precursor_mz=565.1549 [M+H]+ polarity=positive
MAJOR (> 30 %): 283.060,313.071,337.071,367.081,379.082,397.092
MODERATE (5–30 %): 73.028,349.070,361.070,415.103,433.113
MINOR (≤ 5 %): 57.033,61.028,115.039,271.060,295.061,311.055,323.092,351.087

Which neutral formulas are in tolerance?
C26H28O14 (-0.5 ppm), C16H28F3N8O7PS (-2.7 ppm), C21H38Cl2N2O7S2 (-3.8 ppm), C24H26F6N4OS2 (+4.3 ppm); 391 CHNOPSFCl formulas within 5 ppm
What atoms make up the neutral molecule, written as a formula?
C26H28O14
What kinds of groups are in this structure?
phenol, alcohol, glycoside, benzene ring
SMILES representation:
O=c1cc(-c2ccc(O)cc2)oc2cc(O)c(C3OC(CO)C(O)C(O)C3OC3OCC(O)C(O)C3O)c(O)c12
Compound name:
Isovitexin 2''-O-arabinoside
MS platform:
Orbitrap ID-X
CE:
NCE 30%
